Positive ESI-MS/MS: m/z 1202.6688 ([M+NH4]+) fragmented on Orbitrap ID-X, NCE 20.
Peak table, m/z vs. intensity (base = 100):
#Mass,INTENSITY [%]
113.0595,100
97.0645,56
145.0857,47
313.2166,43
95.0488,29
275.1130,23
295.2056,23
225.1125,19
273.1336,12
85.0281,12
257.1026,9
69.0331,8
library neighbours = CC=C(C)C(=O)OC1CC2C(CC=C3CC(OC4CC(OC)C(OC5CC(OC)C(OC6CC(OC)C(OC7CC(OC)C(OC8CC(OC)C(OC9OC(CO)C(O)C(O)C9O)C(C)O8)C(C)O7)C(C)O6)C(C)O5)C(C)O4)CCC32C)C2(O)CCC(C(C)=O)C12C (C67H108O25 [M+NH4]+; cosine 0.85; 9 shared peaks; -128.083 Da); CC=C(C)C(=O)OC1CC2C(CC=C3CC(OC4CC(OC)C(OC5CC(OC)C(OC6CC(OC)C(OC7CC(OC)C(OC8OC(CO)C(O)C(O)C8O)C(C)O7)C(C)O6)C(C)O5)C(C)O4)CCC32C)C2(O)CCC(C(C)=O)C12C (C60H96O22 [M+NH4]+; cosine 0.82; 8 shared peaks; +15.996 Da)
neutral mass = 1184.6342
formula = C60H96O23
precursor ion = C60H100NO23+
class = Steroids and steroid derivatives / Steroidal glycosides
np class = Terpenoids > Steroids
groups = ester, ketone, alcohol, methoxy, glycoside, steroid-type tetracycle
smiles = CC=C(C)C(=O)OC1CC2C(CC=C3CC(OC4CC(OC)C(OC5CC(OC)C(OC6OC(C)C(OC7CC(OC)C(OC8OC(CO)C(O)C(O)C8O)C(C)O7)C(OC)C6O)C(C)O5)C(C)O4)CCC32C)C2(O)CCC(C(C)=O)C12C
name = Hoodigoside G
reported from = Hoodia gordonii
